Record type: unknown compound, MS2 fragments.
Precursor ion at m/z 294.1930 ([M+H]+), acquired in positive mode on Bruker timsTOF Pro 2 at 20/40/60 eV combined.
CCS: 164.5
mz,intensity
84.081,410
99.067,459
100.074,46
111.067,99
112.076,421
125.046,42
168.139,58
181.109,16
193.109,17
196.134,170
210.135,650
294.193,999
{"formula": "C14H23N5O2", "smiles": "CCC(C)C(=O)N1CCCC(C(=O)Nc2ncnn2C)C1"}
